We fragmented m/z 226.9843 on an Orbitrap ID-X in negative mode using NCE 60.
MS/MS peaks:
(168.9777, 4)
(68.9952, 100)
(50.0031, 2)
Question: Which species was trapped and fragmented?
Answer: [M-H]-
Question: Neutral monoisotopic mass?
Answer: 227.9913
Question: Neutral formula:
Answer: C6H4ClF3N2O2
Question: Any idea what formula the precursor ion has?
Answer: C6H3ClF3N2O2-
Question: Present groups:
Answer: carboxylic acid, pyrazole, trifluoromethyl, aryl chloride
Question: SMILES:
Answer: O=C(O)Cn1cc(Cl)c(C(F)(F)F)n1
